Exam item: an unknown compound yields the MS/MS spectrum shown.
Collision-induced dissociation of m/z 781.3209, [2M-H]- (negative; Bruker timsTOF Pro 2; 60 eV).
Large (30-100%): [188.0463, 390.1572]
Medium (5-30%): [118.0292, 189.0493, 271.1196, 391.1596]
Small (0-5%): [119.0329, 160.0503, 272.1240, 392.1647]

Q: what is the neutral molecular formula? C21H21N5O3. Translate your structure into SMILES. Cc1[nH]c2ccnn2c(=O)c1CC(=O)N1CCC(Oc2cccc(C#N)c2)CC1.
